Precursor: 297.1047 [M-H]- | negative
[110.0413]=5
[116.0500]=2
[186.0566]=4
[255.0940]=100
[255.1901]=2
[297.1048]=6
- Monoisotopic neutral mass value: 298.1118
- Formulas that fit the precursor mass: C17H15FN2O2 (+0.7 ppm), C12H21F2O4P (-8.6 ppm), C7H19ClN8OS (+9.6 ppm); 38 CHNOPSFCl formulas within 10 ppm
- Which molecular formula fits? C17H15FN2O2
- Write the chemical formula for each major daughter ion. 255.0940 C15H12FN2O-; 186.0566 C11H8NO2-; 110.0413 C6H5FN-
- Molecular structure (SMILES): CC(=O)N1c2ccccc2CC1C(=O)Nc1ccc(F)cc1
- Instrument: Bruker timsTOF Pro 2
- Energy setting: 20 eV
- Collision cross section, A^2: 169.9
